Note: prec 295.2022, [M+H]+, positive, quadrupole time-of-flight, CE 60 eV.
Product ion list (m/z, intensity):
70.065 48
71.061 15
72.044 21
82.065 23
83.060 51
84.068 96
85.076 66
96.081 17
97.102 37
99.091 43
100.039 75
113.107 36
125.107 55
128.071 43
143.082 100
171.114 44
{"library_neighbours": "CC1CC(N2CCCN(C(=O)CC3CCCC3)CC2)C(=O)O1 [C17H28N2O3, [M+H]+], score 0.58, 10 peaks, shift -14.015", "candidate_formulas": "C16H26N2O3 (+2.0 ppm), C14H23FN6 (-6.5 ppm), C16H26F4 (-7.3 ppm); 13 CHNOPSFCl formulas within 10 ppm", "formula": "C16H26N2O3", "fragments": "143.082 C6H11N2O2+, 125.107 C7H13N2+, 100.039 C4H6NO2+, 85.076 C4H9N2+, 84.068 C4H8N2+", "name": "3-[4-(2-cyclohexylacetyl)piperazin-1-yl]oxolan-2-one", "smiles": "O=C1OCCC1N1CCN(C(=O)CC2CCCCC2)CC1"}
